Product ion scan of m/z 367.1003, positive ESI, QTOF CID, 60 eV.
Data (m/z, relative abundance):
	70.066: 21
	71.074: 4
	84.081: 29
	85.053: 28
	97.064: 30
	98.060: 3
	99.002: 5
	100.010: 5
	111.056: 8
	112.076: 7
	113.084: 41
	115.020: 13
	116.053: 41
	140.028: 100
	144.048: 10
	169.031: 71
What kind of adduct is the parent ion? [M+H]+
Neutral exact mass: 366.0917
Precursor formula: C16H20ClN4O2S+
Which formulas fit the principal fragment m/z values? 140.028 C5H6N3S+, 116.053 C5H10NS+, 97.064 C6H9O+
Annotation, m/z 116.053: C5H10NS+
Proposed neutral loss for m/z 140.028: C11H14ClNO2
Diagnostic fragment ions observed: 70.066 = pyrrolinium (proline/pyrrolidine immonium)
Identify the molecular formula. C16H19ClN4O2S
What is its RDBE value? 9
Moieties: amide; thioether; benzene ring; pyrrolidine; aryl chloride
Annotated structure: Cn1c(COc2ccccc2Cl)nnc1SCC(=O)N1CCCC1
